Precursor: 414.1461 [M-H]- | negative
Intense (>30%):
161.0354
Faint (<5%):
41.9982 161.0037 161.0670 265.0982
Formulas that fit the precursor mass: C24H21N3O4 (+0.4 ppm), C17H21N9O2S (-1.2 ppm), C18H27Cl2N5O2 (-1.9 ppm), C11H23ClF5N7O2 (+2.9 ppm), C18H32Cl2FNO2S (+4.6 ppm); 77 CHNOPSFCl formulas within 5 ppm. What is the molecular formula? C24H21N3O4. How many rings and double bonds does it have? 16. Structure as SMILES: O=C(NO)c1ccc(Cn2c(=O)n(CCc3ccccc3)c(=O)c3ccccc32)cc1. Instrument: Orbitrap ID-X. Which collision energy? 60% (normalized).
